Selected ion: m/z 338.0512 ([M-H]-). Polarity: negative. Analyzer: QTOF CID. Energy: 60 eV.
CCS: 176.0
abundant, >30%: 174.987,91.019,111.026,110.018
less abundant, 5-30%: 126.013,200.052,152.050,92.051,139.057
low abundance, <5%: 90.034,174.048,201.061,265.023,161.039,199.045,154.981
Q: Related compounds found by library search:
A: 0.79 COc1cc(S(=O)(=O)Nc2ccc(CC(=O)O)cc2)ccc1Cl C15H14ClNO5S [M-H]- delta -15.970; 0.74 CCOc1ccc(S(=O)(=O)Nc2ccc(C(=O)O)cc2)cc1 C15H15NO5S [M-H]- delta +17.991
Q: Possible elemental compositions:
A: C15H14FNO5S (+2.4 ppm), C8H12ClF2N9S (-2.4 ppm), C11H5F4N9 (-5.7 ppm), C11H7F6N5O (+8.8 ppm); 97 CHNOPSFCl formulas within 10 ppm
Q: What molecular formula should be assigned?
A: C15H14FNO5S
Q: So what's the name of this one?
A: 3-(3-ethoxy-4-fluorobenzenesulfonamido)benzoic acid
Q: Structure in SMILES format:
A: CCOc1cc(S(=O)(=O)Nc2cccc(C(=O)O)c2)ccc1F
